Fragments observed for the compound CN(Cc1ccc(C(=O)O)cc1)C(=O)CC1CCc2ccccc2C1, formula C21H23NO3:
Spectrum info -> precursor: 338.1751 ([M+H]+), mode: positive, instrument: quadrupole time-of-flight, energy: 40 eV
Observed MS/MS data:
<mz>135.0448 107.0495 129.0704 131.0855 91.0545 148.0760 77.0385 338.1753</mz>
<intensity>100 38 19 6 4 3 2 2</intensity>
